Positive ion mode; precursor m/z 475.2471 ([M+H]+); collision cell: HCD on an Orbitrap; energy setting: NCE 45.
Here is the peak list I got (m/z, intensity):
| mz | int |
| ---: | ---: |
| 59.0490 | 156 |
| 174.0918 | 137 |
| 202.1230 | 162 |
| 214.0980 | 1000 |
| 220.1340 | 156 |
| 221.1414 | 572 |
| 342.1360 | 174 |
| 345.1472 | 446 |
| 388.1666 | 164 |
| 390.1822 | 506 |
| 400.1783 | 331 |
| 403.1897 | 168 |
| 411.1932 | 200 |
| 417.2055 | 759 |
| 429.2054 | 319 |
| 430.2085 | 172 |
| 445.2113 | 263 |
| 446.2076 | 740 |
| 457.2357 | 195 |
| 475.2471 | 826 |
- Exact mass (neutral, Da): 474.2379
- Annotated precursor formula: C26H31N6O3+
- The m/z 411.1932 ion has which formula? C24H23N6O+
- Molecular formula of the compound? C26H30N6O3
- Structure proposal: CCOc1cc(N2CCC(O)CC2)ccc1Nc1ncc2c(n1)N(C)c1ccccc1C(=O)N2C
- Can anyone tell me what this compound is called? XMD8-92
